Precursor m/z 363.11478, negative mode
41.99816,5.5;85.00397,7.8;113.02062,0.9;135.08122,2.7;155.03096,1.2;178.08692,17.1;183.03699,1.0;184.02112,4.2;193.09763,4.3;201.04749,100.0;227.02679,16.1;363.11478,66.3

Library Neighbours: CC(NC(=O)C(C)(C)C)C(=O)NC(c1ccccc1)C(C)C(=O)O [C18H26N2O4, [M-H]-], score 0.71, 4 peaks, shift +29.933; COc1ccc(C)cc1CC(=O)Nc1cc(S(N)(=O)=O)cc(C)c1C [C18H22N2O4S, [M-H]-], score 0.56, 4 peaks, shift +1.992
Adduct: [M-H]-
Formula: C18H18F2N2O4
Fragments: 193.09763 C10H13N2O2-; 184.02112 C8H4F2NO2-; 178.08692 C10H12NO2-; 85.00397 C2HN2O2-; 41.99816 CNO-
Instrument: Orbitrap ID-X
Collision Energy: 20% (normalized)
